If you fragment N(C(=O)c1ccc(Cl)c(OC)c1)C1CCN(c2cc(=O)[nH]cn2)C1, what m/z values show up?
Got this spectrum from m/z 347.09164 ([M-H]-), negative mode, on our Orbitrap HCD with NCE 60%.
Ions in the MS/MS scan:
#mass/charge, abundance [%], ion
162.06671, 44, C8H8N3O-
160.05096, 26, C8H6N3O-
126.99516, 9, C6H4ClO-
122.03550, 12, C5H4N3O-
110.03548, 16, C4H4N3O-
92.05006, 9, 
91.01840, 11, C6H3O-
41.99808, 100, CNO-
